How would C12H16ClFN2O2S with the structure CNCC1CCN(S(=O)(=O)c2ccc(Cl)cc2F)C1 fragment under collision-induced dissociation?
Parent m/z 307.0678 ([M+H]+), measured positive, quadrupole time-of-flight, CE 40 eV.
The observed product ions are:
82.0659;0.08[C5H8N+] 83.0735;0.06[C5H9N+] 96.0815;0.02[C6H10N+] 116.9907;0.04 128.9906;0.24[C6H3ClF+] 144.9858;0.49 156.9969;0.12 192.9526;1.00[C6H3ClFO2S+] 221.9791;0.06[C7H6ClFNO2S+] 276.0262;0.07[C11H12ClFNO2S+]
Ion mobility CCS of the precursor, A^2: 164.0
